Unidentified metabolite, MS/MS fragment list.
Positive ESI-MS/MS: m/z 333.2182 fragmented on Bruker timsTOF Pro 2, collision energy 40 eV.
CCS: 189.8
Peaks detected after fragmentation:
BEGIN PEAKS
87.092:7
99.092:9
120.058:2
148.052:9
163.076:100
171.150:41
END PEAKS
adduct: [M+H]+
neutral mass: 332.2100
precursor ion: C19H29N2O3+
fragments: 171.150 C9H19N2O+, 163.076 C10H11O2+, 148.052 C9H8O2+, 99.092 C5H11N2+, 87.092 C4H11N2+
formula: C19H28N2O3
rdbe: 7
groups: amide; phenol; tertiary amine; benzene ring; piperazine
smiles: CC(C)c1ccc(C(=O)N2CCN(C3CCOCC3)CC2)c(O)c1
